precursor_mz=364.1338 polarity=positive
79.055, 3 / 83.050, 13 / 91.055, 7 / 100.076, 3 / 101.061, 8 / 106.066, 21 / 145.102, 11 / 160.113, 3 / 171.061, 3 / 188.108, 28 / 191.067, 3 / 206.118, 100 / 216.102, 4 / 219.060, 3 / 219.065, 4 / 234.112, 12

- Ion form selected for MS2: [M+H]+
- Anyone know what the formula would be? C19H19F2NO4
- What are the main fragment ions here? 234.112 C13H16NO3+; 219.065 C12H11O4+; 216.102 C13H14NO2+; 171.061 C12H8F+; 101.061 C5H9O2+; 100.076 C5H10NO+; 83.050 C5H7O+
- What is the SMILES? CC(CNC(=O)C(Oc1ccc(F)c(F)c1)c1ccccc1)CC(=O)O
- Which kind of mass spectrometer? Bruker timsTOF Pro 2
- CE: 20/40/60 eV combined
- Collision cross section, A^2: 184.8
